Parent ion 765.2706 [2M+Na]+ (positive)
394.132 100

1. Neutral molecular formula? C18H21N5O2S
2. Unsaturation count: 11
3. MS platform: Bruker timsTOF Pro 2
4. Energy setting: 40 eV
5. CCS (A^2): 274.1
